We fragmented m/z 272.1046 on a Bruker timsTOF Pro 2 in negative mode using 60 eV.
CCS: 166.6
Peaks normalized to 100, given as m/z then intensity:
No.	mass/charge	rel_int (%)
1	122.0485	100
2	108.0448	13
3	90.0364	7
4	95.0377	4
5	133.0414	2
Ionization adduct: [M-H]-
What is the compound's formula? C14H15N3O3
Predicted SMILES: O=c1[nH]c(C)ccc1C(=O)Nc1nc(C)ccc1OC
